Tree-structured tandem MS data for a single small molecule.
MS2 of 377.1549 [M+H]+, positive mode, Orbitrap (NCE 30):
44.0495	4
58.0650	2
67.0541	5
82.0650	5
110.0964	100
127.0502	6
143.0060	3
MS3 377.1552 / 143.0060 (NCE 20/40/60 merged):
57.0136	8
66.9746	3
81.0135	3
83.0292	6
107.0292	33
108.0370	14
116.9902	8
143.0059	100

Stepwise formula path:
C19H23ClFN4O+, minus C12H18N4O gives C7H5ClF+
Q: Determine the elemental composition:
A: C19H22ClFN4O
Q: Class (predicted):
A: Carboxylic acid derivatives
Q: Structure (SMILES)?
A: C1(CN(Cc2ccc(F)c(Cl)c2)C(=O)c2cn(C)cn2)C2CN(C)CC21
